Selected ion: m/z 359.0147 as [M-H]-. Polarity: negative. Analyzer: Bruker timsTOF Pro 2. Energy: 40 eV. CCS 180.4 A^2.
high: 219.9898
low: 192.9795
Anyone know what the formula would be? C14H11F3N2O2S2
Annotate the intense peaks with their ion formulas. 219.9898 C10H6NOS2-
Which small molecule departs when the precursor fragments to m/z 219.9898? C4H4F3NO
Which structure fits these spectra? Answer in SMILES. Cc1nc2c(cc(OCC(=O)NCC(F)(F)F)c3ccsc32)s1
